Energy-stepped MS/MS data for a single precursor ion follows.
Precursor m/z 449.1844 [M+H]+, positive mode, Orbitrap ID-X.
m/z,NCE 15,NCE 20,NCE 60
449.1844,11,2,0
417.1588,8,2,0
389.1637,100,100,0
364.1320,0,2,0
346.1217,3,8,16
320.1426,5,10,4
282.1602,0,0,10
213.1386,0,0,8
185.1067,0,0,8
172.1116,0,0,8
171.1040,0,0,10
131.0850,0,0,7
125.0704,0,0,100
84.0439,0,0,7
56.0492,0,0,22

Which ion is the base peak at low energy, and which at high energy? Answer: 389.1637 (C19H25N4O3S+) and 125.0704 (C6H9N2O+), respectively.
- Can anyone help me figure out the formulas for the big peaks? 389.1637 C19H25N4O3S+; 346.1217 C17H20N3O3S+; 282.1602 C17H20N3O+; 125.0704 C6H9N2O+; 56.0492 C3H6N+
- What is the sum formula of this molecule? C21H28N4O5S
- Title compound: METHYL N-({4-[4-METHYL-5-(4-METHYLPHENYL)-1,1-DIOXIDO-3-ISOTHIAZOLYL]-1,4-DIAZEPAN-1-YL}CARBONYL)ALANINATE
- Propose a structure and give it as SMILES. COC(=O)C(C)NC(=O)N1CCCN(C2=NS(=O)(=O)C(c3ccc(C)cc3)=C2C)CC1
